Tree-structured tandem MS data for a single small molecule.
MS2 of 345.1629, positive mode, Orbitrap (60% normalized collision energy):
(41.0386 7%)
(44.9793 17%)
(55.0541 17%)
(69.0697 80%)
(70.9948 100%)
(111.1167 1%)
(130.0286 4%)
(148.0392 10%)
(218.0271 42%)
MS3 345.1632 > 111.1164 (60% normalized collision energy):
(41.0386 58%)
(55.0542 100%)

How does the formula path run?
C19H25N2O2S+ -(C11H10N2O2S)-> C8H15+
Adduct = [M+H]+
Formula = C19H24N2O2S
Smiles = C(=O)(O)c1cccc(-c2nc(CNC3CCCCC3(C)C)cs2)c1
